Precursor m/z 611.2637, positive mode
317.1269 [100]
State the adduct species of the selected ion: [2M+Na]+. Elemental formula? C18H18N2O2. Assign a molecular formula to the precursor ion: C36H36N4NaO4+. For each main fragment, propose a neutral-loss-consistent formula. 317.1269 C18H18N2NaO2+. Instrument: Bruker timsTOF Pro 2. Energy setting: 20 eV. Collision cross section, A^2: 247.7.
